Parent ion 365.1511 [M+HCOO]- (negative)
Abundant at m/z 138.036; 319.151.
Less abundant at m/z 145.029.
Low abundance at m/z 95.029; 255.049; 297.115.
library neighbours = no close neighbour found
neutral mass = 320.1536
candidate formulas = C11H22FN6O2P (+1.0 ppm), C17H21FN2O3 (-2.3 ppm), C8H23F2N6O3P (-2.6 ppm), C12H24N4O4S (+3.3 ppm); 34 CHNOPSFCl formulas within 10 ppm
formula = C17H21FN2O3
fragments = 138.036 C7H5FNO-
smiles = c1cc(F)ccc1C(=O)NCCC(=O)N1CCOCC12CCC2
instrument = Bruker timsTOF Pro 2
collision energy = stepped 20/40/60 eV
ccs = 184.9
